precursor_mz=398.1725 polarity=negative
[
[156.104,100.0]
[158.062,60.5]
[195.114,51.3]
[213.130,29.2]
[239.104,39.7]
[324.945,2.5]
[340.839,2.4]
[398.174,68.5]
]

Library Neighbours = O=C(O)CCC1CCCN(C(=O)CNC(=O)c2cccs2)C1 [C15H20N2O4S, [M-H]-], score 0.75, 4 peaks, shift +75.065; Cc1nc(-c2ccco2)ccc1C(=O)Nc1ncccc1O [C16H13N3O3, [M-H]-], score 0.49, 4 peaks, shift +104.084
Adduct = [M-H]-
Neutral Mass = 399.1794
Formula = C21H25N3O5
Fragments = 156.104 C8H14NO2-
Smiles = O=C(O)CCC1CCCN(C(=O)Cn2c(=O)ccn(Cc3ccccc3)c2=O)C1
Name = 3-{1-[2-(3-benzyl-2,6-dioxo-1,2,3,6-tetrahydropyrimidin-1-yl)acetyl]piperidin-3-yl}propanoic acid
Instrument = Bruker timsTOF Pro 2
Collision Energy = 40 eV
Ccs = 196.9
